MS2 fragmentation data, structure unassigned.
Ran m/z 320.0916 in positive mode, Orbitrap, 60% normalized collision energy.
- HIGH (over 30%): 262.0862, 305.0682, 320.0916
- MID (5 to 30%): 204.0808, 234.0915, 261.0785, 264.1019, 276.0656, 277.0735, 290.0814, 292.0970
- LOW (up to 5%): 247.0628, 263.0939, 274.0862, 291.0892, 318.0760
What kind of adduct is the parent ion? [M]+. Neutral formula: C19H14NO4+. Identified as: Pseudocoptisine. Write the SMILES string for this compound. c1c2c(cc3cc4[n+](cc13)CCc1cc3c(cc1-4)OCO3)OCO2.
